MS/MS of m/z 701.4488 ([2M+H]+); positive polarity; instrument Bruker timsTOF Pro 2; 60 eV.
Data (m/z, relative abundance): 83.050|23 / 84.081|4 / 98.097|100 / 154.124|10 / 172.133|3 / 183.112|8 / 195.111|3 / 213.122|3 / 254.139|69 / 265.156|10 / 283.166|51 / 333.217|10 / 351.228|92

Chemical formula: C19H30N2O4
Annotated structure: CC1(C)CN(C(=O)C2CC(=O)N(C3CCCC3)C2)CC2(CCOC2)O1
